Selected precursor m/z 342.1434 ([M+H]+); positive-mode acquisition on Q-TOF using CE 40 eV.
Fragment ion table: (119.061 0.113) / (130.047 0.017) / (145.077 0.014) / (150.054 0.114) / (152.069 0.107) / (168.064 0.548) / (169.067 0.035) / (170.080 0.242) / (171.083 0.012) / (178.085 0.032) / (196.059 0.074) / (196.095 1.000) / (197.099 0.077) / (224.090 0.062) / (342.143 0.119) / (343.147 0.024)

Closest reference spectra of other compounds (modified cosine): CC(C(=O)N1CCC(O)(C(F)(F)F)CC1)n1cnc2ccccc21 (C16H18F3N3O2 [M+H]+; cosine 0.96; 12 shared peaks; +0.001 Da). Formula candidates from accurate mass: C16H18F3N3O2 (+3.0 ppm), C10H21ClFN7O3 (-5.0 ppm), C13H27NO5S2 (+9.0 ppm); 55 CHNOPSFCl formulas within 10 ppm. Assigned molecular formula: C16H18F3N3O2. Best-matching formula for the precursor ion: C16H19F3N3O2+. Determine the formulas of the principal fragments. 196.095 C8H13F3NO+, 170.080 C6H11F3NO+, 168.064 C6H9F3NO+, 152.069 C6H9F3N+, 150.054 C6H7F3N+. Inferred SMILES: CC(C(=O)N1CCCC(O)(C(F)(F)F)C1)n1cnc2ccccc21.
